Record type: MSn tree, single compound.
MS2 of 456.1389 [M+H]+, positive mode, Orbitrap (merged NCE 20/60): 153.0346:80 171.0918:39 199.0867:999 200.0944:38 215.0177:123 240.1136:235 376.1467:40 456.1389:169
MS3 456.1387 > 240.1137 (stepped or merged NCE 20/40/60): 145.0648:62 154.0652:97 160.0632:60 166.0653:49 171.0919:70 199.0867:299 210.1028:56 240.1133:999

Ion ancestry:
C23H23FN3O4S+ -(C9H9FO3S)-> C14H14N3O+
1. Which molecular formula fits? C23H22FN3O4S
2. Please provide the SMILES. Cc1c(C(=O)N2CCOc3ccc(-c4ccc(N)nc4)cc3C2)ccc(S(C)(=O)=O)c1F
